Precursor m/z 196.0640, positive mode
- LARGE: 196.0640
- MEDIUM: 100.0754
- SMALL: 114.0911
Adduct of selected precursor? [M+H]+. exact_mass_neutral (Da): 195.0565. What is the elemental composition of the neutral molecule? C6H13NO4S. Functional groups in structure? tertiary amine; sulfonic acid; morpholine. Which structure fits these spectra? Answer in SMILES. O=S(=O)(O)CCN1CCOCC1. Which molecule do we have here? MES. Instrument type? Orbitrap ID-X. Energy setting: NCE 20.
